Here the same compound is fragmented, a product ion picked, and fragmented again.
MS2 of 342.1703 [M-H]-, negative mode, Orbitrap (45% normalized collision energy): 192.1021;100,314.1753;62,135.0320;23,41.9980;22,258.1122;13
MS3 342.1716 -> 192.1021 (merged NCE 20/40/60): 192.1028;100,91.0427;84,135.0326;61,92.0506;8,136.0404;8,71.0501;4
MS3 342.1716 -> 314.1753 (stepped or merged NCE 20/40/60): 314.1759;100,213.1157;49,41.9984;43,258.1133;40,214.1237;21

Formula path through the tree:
C20H24NO4- -(C9H10O2)-> C11H14NO2-
C20H24NO4- -(CO)-> C19H24NO3-
FORMULA	C20H25NO4
SMILES	CCCCOC(=O)c1ccc(N2C(=O)C3CCC(C)CC3C2=O)cc1
